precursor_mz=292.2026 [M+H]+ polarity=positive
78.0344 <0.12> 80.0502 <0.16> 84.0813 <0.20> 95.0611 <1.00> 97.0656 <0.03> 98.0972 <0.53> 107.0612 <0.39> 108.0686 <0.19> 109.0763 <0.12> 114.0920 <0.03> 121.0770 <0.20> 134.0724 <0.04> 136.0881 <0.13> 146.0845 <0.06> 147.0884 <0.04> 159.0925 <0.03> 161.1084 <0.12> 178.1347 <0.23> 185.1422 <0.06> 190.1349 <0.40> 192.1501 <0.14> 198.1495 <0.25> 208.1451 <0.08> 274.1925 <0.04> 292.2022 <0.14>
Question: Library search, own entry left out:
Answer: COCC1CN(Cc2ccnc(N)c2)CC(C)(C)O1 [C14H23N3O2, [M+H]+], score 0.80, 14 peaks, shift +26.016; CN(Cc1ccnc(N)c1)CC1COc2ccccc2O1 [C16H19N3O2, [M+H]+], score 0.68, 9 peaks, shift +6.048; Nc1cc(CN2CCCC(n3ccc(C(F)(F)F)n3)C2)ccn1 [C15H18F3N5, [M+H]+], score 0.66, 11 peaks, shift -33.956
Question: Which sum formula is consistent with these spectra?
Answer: C16H25N3O2
Question: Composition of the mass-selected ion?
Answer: C16H26N3O2+
Question: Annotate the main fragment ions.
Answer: 198.1495 C11H20NO2+, 190.1349 C11H16N3+, 178.1347 C10H16N3+, 121.0770 C7H9N2+, 107.0612 C6H7N2+, 98.0972 C6H12N+, 95.0611 C5H7N2+, 84.0813 C5H10N+
Question: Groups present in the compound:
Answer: tertiary amine; pyridine; morpholine
Question: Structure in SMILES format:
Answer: CC1(C)CN(Cc2ccnc(N)c2)CC2(CCCOC2)O1
Question: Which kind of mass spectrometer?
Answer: Bruker timsTOF Pro 2
Question: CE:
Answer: 40 eV
Question: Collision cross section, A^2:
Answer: 171.9
